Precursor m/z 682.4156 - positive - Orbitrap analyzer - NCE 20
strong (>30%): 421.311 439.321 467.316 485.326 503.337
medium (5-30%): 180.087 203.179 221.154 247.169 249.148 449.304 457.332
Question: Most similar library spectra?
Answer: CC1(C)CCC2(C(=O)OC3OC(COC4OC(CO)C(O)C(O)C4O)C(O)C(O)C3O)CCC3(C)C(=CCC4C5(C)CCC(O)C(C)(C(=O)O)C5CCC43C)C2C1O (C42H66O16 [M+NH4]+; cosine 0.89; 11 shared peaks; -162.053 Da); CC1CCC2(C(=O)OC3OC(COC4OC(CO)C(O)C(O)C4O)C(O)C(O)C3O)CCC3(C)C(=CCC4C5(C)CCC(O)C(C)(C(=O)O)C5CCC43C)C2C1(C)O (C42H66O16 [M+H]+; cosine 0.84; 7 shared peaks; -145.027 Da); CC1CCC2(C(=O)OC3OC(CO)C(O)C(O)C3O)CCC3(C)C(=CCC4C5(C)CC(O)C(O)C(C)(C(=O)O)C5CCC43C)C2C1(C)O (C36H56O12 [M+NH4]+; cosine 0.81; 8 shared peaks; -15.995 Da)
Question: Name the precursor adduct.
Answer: [M+NH4]+
Question: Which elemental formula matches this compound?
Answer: C36H56O11
Question: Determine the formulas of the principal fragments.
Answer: 503.337 C30H47O6+; 485.326 C30H45O5+; 467.316 C30H43O4+; 439.321 C29H43O3+; 421.311 C29H41O2+
Question: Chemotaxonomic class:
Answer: Prenol lipids / Triterpenoids
Question: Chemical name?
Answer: Ilexhainanoside D
Question: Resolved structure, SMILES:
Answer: CC1(C)CCC2(C(=O)OC3OC(CO)C(O)C(O)C3O)CCC3(C)C(=CCC4C5(C)CCC(O)C(C)(C(=O)O)C5CCC43C)C2C1O
